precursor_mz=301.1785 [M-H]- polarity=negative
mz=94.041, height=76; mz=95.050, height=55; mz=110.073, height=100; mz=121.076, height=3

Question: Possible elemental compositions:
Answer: C15H22N6O (+0.9 ppm), C10H22F4N6 (+5.2 ppm), C17H31ClS (+7.5 ppm); 16 CHNOPSFCl formulas within 10 ppm
Question: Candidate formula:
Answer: C15H22N6O
Question: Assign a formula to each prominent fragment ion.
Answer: 110.073 C5H8N3-; 94.041 C4H4N3-
Question: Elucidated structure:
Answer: CC(C)c1nncn1CCNC(=O)c1[nH]nc2c1CCCC2
Question: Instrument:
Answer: Bruker timsTOF Pro 2
Question: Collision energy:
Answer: 60 eV
Question: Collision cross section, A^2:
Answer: 180.5
